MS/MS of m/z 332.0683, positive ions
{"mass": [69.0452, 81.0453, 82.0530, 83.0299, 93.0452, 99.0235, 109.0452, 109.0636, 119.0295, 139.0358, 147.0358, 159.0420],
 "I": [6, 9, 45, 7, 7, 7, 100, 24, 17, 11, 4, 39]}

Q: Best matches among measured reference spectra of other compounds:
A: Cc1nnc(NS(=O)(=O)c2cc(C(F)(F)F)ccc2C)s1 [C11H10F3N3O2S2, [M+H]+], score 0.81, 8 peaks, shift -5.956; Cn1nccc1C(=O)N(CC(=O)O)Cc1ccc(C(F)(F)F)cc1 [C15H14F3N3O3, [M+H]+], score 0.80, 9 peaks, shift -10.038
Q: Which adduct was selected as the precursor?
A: [M+H]+
Q: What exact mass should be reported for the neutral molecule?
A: 331.0602
Q: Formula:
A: C13H12F3N3O2S
Q: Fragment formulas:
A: 159.0420 C8H6F3+; 139.0358 C8H5F2+; 119.0295 C8H4F+; 93.0452 C5H5N2+
Q: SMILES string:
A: Cc1ccnc(NS(=O)(=O)c2ccc(C(F)(F)F)cc2C)n1
Q: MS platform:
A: Bruker timsTOF Pro 2
Q: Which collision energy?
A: 60 eV
Q: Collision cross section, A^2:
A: 171.5
